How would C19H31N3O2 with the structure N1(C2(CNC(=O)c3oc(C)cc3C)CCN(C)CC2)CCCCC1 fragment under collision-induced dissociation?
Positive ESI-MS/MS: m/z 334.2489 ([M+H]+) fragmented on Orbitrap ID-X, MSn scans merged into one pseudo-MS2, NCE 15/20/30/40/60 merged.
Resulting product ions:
41.039	7
42.034	2
44.049	10
65.038	8
67.054	16
82.065	3
94.065	4
95.073	3
108.081	2
110.096	42
123.044	100
153.102	2
206.118	26
206.165	2
249.160	88
334.249	40
